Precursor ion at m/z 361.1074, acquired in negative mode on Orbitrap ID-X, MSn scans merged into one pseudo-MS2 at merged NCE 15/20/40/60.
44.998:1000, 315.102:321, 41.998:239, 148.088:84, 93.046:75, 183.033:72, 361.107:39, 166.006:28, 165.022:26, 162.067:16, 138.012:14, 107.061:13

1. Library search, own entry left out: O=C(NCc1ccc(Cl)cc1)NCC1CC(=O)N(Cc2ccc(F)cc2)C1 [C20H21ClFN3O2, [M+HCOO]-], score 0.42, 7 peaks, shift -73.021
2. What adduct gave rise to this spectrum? [M+HCOO]-
3. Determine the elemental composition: C16H17ClN4O
4. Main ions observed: 315.102 C16H16ClN4O-, 183.033 C8H8ClN2O-, 148.088 C8H10N3-, 93.046 C5H5N2-, 41.998 CNO-
5. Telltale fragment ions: 41.998 = cyanate
6. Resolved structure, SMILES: O=C(NCc1ccc(Cl)cc1)NC1CN(c2ccccn2)C1
